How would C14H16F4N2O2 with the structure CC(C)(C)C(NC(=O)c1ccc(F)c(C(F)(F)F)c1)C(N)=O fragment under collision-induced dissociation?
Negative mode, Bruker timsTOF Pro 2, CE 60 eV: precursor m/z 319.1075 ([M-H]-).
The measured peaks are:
**30-100%** 92.996 98.013 143.011 163.018 198.017 218.023
**5-30%** 116.995 123.005
Ion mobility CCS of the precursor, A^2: 168.1
